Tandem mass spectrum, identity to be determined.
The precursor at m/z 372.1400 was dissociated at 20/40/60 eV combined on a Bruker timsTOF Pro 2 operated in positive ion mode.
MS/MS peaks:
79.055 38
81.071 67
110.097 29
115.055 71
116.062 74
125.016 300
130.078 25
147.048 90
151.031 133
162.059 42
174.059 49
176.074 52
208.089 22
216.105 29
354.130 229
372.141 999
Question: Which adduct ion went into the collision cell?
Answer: [M+H]+
Question: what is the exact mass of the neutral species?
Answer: 371.1322
Question: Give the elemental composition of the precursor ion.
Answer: C18H27ClNO3S+
Question: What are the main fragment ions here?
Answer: 354.130 C18H25ClNO2S+, 151.031 C9H8Cl+, 147.048 C6H11O2S+, 125.016 C7H6Cl+, 116.062 C9H8+
Question: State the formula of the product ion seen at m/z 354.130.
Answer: C18H25ClNO2S+
Question: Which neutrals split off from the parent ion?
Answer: H2O (water) to 354.130
Question: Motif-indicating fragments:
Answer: 125.016 = chlorobenzyl
Question: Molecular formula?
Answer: C18H26ClNO3S
Question: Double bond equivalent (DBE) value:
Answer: 6
Question: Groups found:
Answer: alcohol; tertiary amine; benzene ring; piperidine; aryl chloride
Question: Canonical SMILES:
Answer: O=S1(=O)CCC(O)(CN2CCCCC2Cc2cccc(Cl)c2)CC1
